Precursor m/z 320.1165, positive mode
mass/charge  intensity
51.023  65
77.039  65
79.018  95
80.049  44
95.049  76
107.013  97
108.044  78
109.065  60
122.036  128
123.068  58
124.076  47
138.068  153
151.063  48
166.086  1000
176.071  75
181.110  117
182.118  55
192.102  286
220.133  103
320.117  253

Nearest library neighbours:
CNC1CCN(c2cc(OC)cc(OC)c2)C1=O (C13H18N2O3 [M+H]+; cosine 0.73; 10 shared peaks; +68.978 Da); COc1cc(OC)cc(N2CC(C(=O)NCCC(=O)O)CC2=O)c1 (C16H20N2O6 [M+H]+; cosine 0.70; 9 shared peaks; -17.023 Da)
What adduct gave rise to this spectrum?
[M+H]+
What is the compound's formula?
C13H21NO6S
Fragment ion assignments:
192.102 C11H14NO2+; 181.110 C10H15NO2+; 166.086 C9H12NO2+; 138.068 C8H10O2+; 122.036 C7H6O2+
What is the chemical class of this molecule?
Benzene and substituted derivatives / Methoxybenzenes
Deduced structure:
CCN(CC(O)CS(=O)(=O)O)c1cc(OC)cc(OC)c1
What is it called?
DAOS
Instrument:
Orbitrap ID-X, MSn scans merged into one pseudo-MS2
Energy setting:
stepped or merged NCE 20/40/45/60
